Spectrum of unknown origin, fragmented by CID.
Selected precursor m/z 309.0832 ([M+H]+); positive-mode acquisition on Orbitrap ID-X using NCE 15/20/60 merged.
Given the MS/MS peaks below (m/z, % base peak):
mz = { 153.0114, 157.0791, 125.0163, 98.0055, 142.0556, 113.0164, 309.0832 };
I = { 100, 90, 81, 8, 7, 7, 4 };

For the [M+H]+ case the neutral comes to 309.0832 - 1.0073 = 308.0759 Da.
Against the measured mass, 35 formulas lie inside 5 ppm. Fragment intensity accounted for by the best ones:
C10H14F2N4O3S +1.5 ppm, 100%
C13H16N4OS2 -2.0 ppm, 100%
C15H17ClN2OS +3.0 ppm, 100%
C14H17N2O2PS +3.5 ppm, 100%
Tied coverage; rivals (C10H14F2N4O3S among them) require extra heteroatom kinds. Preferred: C13H16N4OS2, -2.0 ppm, RDBE 8.
Diagnostic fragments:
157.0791 C7H13N2S+, loss of C6H4N2OS
153.0114 C6H5N2OS+, loss of C7H12N2S
142.0556 C6H10N2S+, loss of C7H7N2OS
125.0163 C5H5N2S+, loss of C8H12N2OS
113.0164 C4H5N2S+, loss of C9H12N2OS
Fragment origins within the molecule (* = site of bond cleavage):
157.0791 *Nc1nc(C(C)(C)C)cs1
153.0114 *C(=O)CSc1ncccn1
125.0163 *CSc1ncccn1
113.0164 *Sc1ncccn1
Best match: n1c(C(C)(C)C)csc1NC(=O)CSc1ncccn1 [C13H16N4OS2]
A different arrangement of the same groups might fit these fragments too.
